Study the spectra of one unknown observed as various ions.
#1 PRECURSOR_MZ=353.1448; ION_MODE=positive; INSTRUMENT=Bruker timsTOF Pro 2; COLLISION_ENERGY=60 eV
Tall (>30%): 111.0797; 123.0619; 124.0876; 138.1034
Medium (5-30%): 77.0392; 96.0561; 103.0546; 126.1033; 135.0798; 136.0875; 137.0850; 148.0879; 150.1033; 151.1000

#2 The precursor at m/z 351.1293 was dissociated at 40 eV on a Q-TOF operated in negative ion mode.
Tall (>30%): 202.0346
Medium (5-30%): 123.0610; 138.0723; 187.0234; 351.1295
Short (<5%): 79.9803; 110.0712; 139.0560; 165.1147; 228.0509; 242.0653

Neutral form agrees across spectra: 352.1375 from 353.1448 as [M+H]+; 352.1366 from 351.1293 as [M-H]-.
{"formula": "C16H21FN4O2S", "fragments": "from the [M+H]+ precursor, 126.1033 C6H12N3+; 123.0619 C8H8F+; 103.0546 C8H7+; 96.0561 C4H6N3+", "smiles": "CCc1nc2n(n1)CC(NS(=O)(=O)c1cc(C)c(F)c(C)c1)CC2"}
